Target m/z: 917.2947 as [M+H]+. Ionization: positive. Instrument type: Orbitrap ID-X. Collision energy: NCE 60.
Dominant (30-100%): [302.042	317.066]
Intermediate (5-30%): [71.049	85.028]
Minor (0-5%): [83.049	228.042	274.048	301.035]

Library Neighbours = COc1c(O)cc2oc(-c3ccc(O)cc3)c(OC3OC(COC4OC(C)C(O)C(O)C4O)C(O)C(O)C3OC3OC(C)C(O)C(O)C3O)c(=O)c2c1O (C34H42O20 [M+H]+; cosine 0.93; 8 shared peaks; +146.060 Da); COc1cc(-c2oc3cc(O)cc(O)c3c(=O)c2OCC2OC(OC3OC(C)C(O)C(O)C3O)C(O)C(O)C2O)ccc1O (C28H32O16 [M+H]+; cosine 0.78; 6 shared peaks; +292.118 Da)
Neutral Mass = 916.2849
Formula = C40H52O24
Fragments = 85.028 C4H5O2+; 71.049 C4H7O+
Class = Flavonoids / Flavonoid glycosides
Smiles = COc1c(OC2OC(C)C(O)C(O)C2O)cc2oc(-c3ccc(O)cc3)c(OC3OC(COC4OC(C)C(O)C(O)C4O)C(O)C(O)C3OC3OC(C)C(O)C(O)C3O)c(=O)c2c1O
